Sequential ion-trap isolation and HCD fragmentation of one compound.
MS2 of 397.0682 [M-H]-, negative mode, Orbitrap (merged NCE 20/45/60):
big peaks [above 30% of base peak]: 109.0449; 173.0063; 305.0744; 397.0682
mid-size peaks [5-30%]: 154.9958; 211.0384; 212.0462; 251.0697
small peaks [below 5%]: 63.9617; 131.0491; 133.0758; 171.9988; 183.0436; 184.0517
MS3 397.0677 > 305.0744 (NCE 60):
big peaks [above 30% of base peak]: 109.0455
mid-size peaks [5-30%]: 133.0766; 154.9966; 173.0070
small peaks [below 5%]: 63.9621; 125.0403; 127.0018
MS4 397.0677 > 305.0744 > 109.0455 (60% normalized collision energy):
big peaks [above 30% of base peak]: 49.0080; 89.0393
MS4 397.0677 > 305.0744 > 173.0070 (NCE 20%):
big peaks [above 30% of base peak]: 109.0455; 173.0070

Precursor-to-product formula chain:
C17H18FN2O4S2- -(C2H4O2S)-> C15H14FN2O2S- -(C8H8N2O2S)-> C7H6F-
1. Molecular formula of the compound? C17H19FN2O4S2
2. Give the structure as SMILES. Cc1ccc(N2CCCS2(=O)=O)cc1NS(=O)(=O)c1ccc(F)cc1C
